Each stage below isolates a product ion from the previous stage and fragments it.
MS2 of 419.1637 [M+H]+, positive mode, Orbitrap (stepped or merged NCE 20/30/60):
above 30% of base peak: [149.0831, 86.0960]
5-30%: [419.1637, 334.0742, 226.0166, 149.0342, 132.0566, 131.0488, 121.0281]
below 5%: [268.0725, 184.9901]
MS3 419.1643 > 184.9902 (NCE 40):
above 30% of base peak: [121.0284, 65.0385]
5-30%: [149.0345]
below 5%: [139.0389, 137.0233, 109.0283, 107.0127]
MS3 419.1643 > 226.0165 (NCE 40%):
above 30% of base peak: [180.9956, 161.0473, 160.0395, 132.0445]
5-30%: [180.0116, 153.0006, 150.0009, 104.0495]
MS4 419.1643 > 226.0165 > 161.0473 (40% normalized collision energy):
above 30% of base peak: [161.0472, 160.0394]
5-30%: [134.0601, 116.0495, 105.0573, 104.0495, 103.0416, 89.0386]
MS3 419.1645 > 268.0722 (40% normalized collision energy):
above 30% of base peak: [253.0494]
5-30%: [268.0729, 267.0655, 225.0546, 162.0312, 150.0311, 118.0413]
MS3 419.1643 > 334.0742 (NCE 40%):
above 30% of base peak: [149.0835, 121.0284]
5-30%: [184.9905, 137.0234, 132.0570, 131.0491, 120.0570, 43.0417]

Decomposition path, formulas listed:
C21H27N2O5S+ -(C14H22N2O)-> C7H5O4S+
C21H27N2O5S+ -(C12H19NO)-> C9H8NO4S+
C21H27N2O5S+ -(C5H11N)-> C16H16NO5S+
Molecular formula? C21H26N2O5S. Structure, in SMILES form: COc1ccccc1C(CNS(=O)(=O)c1ccc2c(c1)OCO2)N1CCCCC1.
